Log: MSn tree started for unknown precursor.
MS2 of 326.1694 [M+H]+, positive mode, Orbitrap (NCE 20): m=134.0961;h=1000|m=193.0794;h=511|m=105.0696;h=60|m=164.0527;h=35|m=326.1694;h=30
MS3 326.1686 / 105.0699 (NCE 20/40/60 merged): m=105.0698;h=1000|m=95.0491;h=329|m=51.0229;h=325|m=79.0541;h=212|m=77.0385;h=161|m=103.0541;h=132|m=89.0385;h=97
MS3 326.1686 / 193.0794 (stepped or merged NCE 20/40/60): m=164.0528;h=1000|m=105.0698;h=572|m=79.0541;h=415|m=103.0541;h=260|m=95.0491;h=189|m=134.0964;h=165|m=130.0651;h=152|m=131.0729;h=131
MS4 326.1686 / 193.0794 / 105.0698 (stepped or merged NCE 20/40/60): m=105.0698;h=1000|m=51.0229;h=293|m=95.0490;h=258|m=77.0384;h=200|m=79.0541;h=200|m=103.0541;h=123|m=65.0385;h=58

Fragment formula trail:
C19H24N3S+, minus C11H15N3S gives C8H9+
C19H24N3S+, minus C9H11N gives C10H13N2S+, minus C2H4N2S gives C8H9+
Deduce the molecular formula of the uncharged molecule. C19H23N3S. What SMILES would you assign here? Cc1cccc(N2CN(CCc3ccccc3)CNC2=S)c1C.
